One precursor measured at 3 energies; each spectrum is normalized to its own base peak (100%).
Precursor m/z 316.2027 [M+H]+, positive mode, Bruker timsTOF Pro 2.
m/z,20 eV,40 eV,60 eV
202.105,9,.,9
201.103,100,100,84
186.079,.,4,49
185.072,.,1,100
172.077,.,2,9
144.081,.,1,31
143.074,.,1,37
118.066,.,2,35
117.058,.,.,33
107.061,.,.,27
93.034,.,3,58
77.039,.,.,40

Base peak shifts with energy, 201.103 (C12H13N2O+) first, then 185.072 (C11H9N2O+) at the top of the ramp.
Q: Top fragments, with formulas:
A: 201.103 C12H13N2O+, 185.072 C11H9N2O+, 107.061 C6H7N2+, 77.039 C6H5+
Q: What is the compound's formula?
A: C18H25N3O2
Q: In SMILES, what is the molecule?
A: Cc1c(CNCCC2CCCO2)c(=O)n(-c2ccccc2)n1C
